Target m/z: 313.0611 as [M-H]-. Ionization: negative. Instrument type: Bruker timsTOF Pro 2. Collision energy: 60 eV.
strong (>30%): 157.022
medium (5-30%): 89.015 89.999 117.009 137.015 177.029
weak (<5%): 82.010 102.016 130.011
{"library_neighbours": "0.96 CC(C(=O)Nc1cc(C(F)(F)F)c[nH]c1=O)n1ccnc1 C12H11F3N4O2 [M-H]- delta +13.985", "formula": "C14H10F4N2O2", "precursor_ion": "C14H9F4N2O2-", "smiles": "O=C(Cc1ccc(F)cc1)Nc1cc(C(F)(F)F)c[nH]c1=O", "name": "2-(4-fluorophenyl)-N-[2-oxo-5-(trifluoromethyl)-1,2-dihydropyridin-3-yl]acetamide"}
